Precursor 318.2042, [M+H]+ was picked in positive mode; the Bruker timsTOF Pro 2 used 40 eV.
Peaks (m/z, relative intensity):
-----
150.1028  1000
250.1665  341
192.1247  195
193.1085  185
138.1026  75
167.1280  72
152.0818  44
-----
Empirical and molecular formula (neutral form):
C15H23N7O
Identify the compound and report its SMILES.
CC(Cn1ccnc1)NC(=O)N1CCCC(c2nncn2C)C1
